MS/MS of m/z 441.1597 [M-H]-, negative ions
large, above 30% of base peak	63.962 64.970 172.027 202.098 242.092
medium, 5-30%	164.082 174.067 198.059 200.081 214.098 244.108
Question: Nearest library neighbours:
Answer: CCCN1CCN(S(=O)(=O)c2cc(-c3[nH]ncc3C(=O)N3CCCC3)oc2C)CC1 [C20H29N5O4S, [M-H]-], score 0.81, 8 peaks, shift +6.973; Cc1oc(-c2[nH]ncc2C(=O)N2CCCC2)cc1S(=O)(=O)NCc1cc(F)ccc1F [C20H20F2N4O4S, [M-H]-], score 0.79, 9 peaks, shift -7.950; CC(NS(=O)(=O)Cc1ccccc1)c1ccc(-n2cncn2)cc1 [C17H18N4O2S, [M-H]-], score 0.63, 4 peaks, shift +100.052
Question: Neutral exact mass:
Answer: 442.1675
Question: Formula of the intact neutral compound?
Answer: C22H26N4O4S
Question: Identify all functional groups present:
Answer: amide, sulfonamide, benzene ring, pyrrolidine, furan, pyrazole
Question: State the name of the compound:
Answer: 2-METHYL-N-(3-PHENYLPROPYL)-5-[4-(PYRROLIDINE-1-CARBONYL)-1H-PYRAZOL-5-YL]FURAN-3-SULFONAMIDE
Question: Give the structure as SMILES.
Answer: Cc1oc(-c2[nH]ncc2C(=O)N2CCCC2)cc1S(=O)(=O)NCCCc1ccccc1
Question: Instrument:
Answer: Orbitrap ID-X
Question: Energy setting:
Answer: NCE 60
